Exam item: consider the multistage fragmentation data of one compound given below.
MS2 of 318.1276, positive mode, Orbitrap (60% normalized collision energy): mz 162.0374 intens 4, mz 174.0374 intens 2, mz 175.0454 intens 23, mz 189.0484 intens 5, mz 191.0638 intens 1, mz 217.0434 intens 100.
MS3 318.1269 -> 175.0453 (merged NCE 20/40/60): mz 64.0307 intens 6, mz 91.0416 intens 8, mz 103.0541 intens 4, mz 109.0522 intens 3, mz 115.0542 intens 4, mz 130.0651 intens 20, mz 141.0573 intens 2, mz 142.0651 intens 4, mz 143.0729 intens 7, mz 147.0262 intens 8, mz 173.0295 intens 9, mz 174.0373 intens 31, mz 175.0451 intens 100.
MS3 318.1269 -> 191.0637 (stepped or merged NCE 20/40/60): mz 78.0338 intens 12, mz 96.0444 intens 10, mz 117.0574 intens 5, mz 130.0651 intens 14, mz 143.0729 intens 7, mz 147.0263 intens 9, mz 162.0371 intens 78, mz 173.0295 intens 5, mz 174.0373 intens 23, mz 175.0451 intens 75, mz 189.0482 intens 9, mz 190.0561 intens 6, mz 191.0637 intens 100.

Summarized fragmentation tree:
C16H20N3O2S+ -(C6H11N2O2)-> C10H9NS+
C16H20N3O2S+ -(C6H9NO2)-> C10H11N2S+
Note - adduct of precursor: [M+H]+. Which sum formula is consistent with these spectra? C16H19N3O2S. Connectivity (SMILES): O=C(NCc1ccnc(-c2cccs2)c1)NC1CCOCC1.
